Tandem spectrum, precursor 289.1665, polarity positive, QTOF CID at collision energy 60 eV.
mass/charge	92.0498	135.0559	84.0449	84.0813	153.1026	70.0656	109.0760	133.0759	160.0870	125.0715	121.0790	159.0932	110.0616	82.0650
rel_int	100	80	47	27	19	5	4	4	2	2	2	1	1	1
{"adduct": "[M+H]+", "formula": "C15H20N4O2", "smiles": "Cc1cccc(NC(=O)C2CCCN2C(=O)N2CCC2)n1"}
